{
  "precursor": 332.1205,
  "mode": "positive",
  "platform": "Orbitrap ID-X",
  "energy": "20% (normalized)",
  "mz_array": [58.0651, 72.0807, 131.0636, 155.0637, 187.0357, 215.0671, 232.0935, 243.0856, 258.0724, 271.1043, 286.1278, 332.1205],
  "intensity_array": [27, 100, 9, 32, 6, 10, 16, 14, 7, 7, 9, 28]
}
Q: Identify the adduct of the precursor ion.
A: [M+H]+
Q: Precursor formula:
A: C12H22N5O2S2+
Q: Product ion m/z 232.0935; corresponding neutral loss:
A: C3H4N2O2
Q: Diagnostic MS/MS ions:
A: 58.0651 = dimethyliminium
Q: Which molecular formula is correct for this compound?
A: C12H21N5O2S2
Q: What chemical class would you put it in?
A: Organoheterocyclic compounds > Azoles > Thiazoles
Q: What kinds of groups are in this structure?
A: tertiary amine; nitro; thioether; thiazole
Q: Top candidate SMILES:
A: CNC(=C[N+](=O)[O-])NCCSCc1csc(CN(C)C)n1
Q: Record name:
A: Axid Ar
